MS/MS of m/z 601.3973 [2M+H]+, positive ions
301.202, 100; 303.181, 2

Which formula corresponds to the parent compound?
C17H24N4O
Instrument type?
Bruker timsTOF Pro 2
Collision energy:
20 eV
Collision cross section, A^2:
234.0
